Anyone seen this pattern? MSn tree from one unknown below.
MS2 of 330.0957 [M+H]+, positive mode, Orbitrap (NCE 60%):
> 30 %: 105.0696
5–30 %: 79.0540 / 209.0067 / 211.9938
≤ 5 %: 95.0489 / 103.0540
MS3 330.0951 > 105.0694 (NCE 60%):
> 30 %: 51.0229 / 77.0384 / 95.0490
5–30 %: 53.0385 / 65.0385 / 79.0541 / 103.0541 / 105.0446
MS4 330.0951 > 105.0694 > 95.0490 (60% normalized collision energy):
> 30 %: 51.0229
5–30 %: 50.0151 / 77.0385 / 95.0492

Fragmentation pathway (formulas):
C18H17FNO2S+ -(C10H8FNO2S)-> C8H9+
Question: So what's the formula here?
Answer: C18H16FNO2S
Question: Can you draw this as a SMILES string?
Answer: COc1c(C(=O)NCc2ccccc2C)sc2cccc(F)c12
